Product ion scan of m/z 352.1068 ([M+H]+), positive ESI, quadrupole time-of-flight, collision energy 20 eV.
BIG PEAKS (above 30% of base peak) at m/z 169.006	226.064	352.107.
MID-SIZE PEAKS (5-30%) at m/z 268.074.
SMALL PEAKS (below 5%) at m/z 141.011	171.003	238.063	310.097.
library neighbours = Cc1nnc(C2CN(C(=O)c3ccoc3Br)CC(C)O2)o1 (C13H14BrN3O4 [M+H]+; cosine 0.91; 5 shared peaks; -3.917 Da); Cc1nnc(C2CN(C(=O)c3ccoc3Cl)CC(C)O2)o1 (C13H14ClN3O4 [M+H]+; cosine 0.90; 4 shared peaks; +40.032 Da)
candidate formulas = C16H18ClN3O4 (+2.7 ppm), C7H14F5N9S (-5.1 ppm), C16H18ClF4NO (-5.1 ppm), C11H24ClF2N3OS2 (-6.3 ppm); 96 CHNOPSFCl formulas within 10 ppm
formula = C16H18ClN3O4
fragments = 268.074 C13H15ClNO3+, 226.064 C11H13ClNO2+, 169.006 C8H6ClO2+
smiles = COc1cc(Cl)cc(C(=O)N2CC(C)OC(c3nnc(C)o3)C2)c1
